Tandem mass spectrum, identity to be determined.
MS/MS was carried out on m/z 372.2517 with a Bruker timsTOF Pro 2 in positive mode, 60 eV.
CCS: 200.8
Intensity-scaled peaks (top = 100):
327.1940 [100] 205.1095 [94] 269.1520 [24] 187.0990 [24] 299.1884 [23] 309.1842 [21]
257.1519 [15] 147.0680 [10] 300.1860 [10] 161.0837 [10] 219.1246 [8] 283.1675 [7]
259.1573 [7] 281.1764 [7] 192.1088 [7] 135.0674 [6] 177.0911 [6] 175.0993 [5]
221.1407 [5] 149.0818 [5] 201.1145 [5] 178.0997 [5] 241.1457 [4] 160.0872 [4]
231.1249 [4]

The [M+H]+ assignment implies a neutral mass of 372.2517 - 1.0073 = 371.2444 Da.
Tolerance 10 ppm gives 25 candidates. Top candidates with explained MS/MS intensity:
C19H29N7O +2.9 ppm, 93%
C18H33N3O5 +6.5 ppm, 87%
C16H35F2N3O2S +7.1 ppm, 88%
The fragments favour C19H29N7O (+2.9 ppm; RDBE 9).
Product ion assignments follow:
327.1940 C17H23N6O+, loss of dimethylamine or ethylamine (C2H7N)
309.1842 C17H21N6+, loss of C2H9NO
269.1520 C14H17N6+, loss of C5H13NO
257.1519 C13H17N6+, loss of C6H13NO
219.1246 C11H15N4O+, loss of C8H15N3
205.1095 C10H13N4O+, loss of C9H17N3
187.0990 C10H11N4+, loss of C9H19N3O
161.0837 C8H9N4+, loss of C11H21N3O
147.0680 C7H7N4+, loss of C12H23N3O
Spectrum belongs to (3R,5R)-5-[(dimethylamino)methyl]-1-{6-[4-(1H-pyrazol-4-yl)piperidin-1-yl]pyrimidin-4-yl}pyrrolidin-3-ol (C19H29N7O); structure given as CN(C)CC1CC(O)CN1c1cc(N2CCC(c3cn[nH]c3)CC2)ncn1.
